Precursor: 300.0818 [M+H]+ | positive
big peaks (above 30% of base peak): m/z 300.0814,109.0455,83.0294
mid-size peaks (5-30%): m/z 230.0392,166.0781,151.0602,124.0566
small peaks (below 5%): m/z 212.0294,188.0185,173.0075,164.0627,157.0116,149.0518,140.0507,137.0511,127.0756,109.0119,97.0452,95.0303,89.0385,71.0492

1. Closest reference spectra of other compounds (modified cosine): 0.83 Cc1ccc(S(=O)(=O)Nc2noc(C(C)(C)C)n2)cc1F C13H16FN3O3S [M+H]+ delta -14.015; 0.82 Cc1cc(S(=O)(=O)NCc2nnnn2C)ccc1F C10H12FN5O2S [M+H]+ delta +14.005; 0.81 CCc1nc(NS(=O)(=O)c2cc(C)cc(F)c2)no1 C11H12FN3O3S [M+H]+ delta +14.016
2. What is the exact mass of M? 299.0740
3. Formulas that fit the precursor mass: C6H13F4N3O6 (+1.6 ppm), C12H14FN3O3S (+1.8 ppm), C10H16F2NO5P (+3.7 ppm), C15H10F5N (+4.0 ppm); 47 CHNOPSFCl formulas within 10 ppm
4. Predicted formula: C12H14FN3O3S
5. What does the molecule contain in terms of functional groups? sulfonamide; benzene ring; aryl fluoride
6. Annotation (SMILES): Cc1c(F)cccc1S(=O)(=O)Nc1noc(C(C)C)n1
7. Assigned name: 3-fluoro-2-methyl-N-[5-(propan-2-yl)-1,2,4-oxadiazol-3-yl]benzene-1-sulfonamide
8. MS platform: Bruker timsTOF Pro 2
9. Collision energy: 20/40/60 eV combined
10. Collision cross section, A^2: 163.6
